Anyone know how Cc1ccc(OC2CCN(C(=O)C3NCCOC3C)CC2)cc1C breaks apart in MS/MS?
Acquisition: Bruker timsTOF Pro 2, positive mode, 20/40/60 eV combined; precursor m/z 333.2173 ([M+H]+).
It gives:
**Tall** 100.076 [C5H10NO+], 206.155 [C13H20NO+], 333.218 [C19H29N2O3+]
**Medium** 82.065 [C5H8N+]
**Short** 80.051 [C5H6N+], 84.081 [C5H10N+]
CCS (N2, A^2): 258.9
